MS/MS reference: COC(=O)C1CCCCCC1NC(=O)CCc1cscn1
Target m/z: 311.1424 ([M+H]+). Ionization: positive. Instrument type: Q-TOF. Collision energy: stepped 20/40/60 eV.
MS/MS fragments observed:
67.0547 3 C5H7+
85.0111 12
95.0859 16 C7H11+
98.0063 13 C4H4NS+
112.0220 62 C5H6NS+
114.0177 3
123.0810 14 C8H11O+
139.0329 14 C6H7N2S+
140.0171 100 C6H6NOS+
142.0137 5
279.1167 12 C14H19N2O2S+
311.1434 24 C15H23N2O3S+
CCS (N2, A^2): 176.0
